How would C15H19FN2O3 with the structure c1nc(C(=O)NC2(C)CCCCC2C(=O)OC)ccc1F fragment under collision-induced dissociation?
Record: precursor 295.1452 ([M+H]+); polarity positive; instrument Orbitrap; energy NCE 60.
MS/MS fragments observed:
95.0851 ... 100
114.0346 ... 52
142.0295 ... 35
67.0539 ... 27
93.0695 ... 6
123.0801 ... 6
55.0540 ... 5
